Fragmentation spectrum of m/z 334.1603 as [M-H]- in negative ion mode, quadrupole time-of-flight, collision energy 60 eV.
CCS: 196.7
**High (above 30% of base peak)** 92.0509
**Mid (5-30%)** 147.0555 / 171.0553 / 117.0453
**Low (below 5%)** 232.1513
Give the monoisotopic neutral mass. 335.1667. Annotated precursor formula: C17H24N3O2S-. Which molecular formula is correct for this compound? C17H25N3O2S. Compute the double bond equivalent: 7. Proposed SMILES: CSC(C)C(=O)Nc1ccc(C(=O)NCCN2CCCC2)cc1.
